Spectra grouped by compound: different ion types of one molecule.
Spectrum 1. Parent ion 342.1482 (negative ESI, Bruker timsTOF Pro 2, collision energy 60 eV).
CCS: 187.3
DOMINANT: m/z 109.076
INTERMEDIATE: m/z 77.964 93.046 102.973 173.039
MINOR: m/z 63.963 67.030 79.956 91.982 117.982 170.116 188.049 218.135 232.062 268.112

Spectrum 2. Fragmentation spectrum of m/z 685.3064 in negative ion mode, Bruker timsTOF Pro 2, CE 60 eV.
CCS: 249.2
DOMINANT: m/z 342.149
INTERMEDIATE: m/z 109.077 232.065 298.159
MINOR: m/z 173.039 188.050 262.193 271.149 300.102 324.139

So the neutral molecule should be 343.1555 from 342.1482 as [M-H]-, 343.1568 from 685.3064 as [2M-H]-.
Formula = C15H25N3O4S
Fragments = from the [M-H]- precursor, 173.039 C6H9N2O2S-, 109.076 C6H9N2-, 102.973 C2HNO2S-, 93.046 C5H5N2-, 77.964 NO2S-
Smiles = CC(C)n1cc(S(=O)(=O)N2CCCCC2CCCC(=O)O)cn1
Name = 4-(1-{[1-(propan-2-yl)-1H-pyrazol-4-yl]sulfonyl}piperidin-2-yl)butanoic acid
